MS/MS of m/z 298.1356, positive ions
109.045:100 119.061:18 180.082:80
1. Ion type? [M+H]+
2. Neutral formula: C17H16FN3O
3. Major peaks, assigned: 180.082 C10H11FNO+, 119.061 C7H7N2+, 109.045 C7H6F+
4. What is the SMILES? O=C(Cc1ccccc1F)NCCn1cnc2ccccc21
5. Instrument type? Bruker timsTOF Pro 2
6. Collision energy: 40 eV
7. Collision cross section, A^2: 162.3
